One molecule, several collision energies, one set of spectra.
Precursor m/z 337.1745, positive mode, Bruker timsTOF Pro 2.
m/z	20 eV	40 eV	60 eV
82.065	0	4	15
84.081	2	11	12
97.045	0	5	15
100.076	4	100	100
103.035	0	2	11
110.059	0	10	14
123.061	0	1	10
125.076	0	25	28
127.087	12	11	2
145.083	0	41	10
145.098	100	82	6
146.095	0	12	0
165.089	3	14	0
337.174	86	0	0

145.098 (C6H13N2O2+) dominates at low energy and 100.076 (C5H10NO+) at high energy.
1. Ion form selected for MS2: [M+H]+
2. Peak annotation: 165.089 C8H12F3+, 145.098 C6H13N2O2+, 145.083 C8H11F2+, 127.087 C6H11N2O+, 125.076 C8H10F+, 123.061 C8H8F+, 110.059 C6H8NO+, 103.035 C5H5F2+
3. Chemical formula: C15H23F3N2O3
4. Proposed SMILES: NC(=O)C1(O)CCCN(C(=O)CC2CCC(C(F)(F)F)CC2)C1
